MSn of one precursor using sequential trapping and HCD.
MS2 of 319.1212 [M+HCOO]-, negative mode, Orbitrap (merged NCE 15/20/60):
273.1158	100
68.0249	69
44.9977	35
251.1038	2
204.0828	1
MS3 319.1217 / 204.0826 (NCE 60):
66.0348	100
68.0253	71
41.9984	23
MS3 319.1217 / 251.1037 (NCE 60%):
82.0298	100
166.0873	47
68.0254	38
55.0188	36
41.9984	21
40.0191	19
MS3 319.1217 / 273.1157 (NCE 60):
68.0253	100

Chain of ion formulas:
C15H16FN4O3-, minus C3H5N3O2 gives C12H11FNO-
C15H16FN4O3-, minus CH2O2 gives C14H14FN4O-
formula: C14H15FN4O
smiles: Cc1cc(C(=O)NC2CC(n3cncn3)C2)ccc1F
